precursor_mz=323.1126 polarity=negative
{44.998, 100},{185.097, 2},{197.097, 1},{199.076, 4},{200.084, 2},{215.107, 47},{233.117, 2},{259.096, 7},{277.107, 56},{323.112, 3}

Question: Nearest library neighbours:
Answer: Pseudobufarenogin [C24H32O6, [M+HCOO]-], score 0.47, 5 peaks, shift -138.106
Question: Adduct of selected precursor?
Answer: [M+HCOO]-
Question: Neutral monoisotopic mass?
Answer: 278.1154
Question: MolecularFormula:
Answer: C15H18O5
Question: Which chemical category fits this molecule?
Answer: Gamma butyrolactones
Question: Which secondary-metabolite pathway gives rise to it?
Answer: Terpenoids > Sesquiterpenoids > Guaiane sesquiterpenoids
Question: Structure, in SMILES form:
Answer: CC1=C2C(=O)C=C(CO)C2C2OC(=O)C(C)C2C(O)C1
Question: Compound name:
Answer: 11beta,13-Dihydrolactucin
Question: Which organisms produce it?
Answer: Cichorium intybus, Cichorium endivia and 12 more
Question: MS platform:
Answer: Orbitrap ID-X
Question: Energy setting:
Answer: NCE 15/20/60 merged
